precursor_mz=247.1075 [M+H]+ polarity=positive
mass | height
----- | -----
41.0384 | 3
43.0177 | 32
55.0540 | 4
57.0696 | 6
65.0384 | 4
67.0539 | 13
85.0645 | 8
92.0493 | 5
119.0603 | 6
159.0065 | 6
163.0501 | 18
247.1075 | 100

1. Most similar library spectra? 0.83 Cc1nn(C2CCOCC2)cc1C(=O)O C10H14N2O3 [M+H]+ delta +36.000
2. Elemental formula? C13H14N2O3
3. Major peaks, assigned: 163.0501 C8H7N2O2+, 119.0603 C7H7N2+, 85.0645 C5H9O+, 67.0539 C5H7+, 65.0384 C5H5+, 57.0696 C4H9+, 55.0540 C4H7+, 43.0177 C2H3O+
4. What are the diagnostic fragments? 57.0696 = butyl cation
5. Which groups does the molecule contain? carboxylic acid, benzene ring, imidazole
6. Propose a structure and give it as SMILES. n1(CC2CCCO2)cnc2cc(C(=O)O)ccc21
7. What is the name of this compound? 1-(Oxolan-2-ylmethyl)-1H-1,3-benzodiazole-5-carboxylic acid
8. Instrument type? Orbitrap ID-X, MSn scans merged into one pseudo-MS2
9. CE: stepped or merged NCE 20/40/45/60
